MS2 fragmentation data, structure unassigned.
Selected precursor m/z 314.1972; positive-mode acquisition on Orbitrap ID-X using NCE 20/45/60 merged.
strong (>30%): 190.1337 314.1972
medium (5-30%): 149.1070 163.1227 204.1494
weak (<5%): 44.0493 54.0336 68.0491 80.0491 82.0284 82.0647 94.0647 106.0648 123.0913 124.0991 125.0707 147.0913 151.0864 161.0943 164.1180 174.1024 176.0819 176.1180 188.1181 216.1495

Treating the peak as [M+H]+ leaves a neutral of 314.1972 - 1.0073 = 313.1899 Da.
Neutral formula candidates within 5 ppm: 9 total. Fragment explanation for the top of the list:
C17H23N5O -1.1 ppm, 100%
C9H25ClFN9 -2.0 ppm, 70%
C14H24FN5O2 -4.7 ppm, 94%
Going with C17H23N5O here - most fragments fit it, -1.1 ppm off, RDBE 9.
Going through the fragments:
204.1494 C12H18N3+, loss of C5H6N2O
190.1337 C11H16N3+, loss of C6H8N2O
176.1180 C10H14N3+, loss of C7H10N2O
149.1070 C9H13N2+, loss of C8H11N3O
147.0913 C9H11N2+, loss of C8H13N3O
Here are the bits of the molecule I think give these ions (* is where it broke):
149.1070 *c1nc(C2CC2)nc(C)c1C
147.0913 *c1nc(C2CC2)nc(C)c1C
Identification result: 2-cyclopropyl-4,5-dimethyl-6-{4-[(1,3-oxazol-4-yl)methyl]piperazin-1-yl}pyrimidine (C17H23N5O) with SMILES Cc1nc(C2CC2)nc(N2CCN(Cc3cocn3)CC2)c1C.
